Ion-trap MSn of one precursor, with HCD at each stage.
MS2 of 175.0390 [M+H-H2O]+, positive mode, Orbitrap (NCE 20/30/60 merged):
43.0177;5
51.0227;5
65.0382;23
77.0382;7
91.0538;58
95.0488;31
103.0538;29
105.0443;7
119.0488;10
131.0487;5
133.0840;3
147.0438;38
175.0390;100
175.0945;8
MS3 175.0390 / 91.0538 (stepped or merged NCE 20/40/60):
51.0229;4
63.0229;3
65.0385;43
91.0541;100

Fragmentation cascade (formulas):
C10H7O3+, minus C3O3 gives C7H7+
Formula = C10H8O4
Smiles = O=C(O)c1oc2ccccc2c1CO
Name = 3-(hydroxymethyl)-1-benzofuran-2-carboxylic acid
